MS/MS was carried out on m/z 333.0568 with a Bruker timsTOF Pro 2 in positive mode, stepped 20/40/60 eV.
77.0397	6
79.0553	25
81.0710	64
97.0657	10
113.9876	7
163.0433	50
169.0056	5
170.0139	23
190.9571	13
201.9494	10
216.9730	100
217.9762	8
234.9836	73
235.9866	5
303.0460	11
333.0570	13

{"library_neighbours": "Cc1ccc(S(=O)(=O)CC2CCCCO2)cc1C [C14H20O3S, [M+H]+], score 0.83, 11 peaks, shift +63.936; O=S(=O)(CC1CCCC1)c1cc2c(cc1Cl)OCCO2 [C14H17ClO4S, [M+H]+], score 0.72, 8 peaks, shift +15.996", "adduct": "[M+H]+", "formula": "C14H17ClO5S", "smiles": "O=S(=O)(CCC1CCCO1)c1cc2c(cc1Cl)OCCO2"}
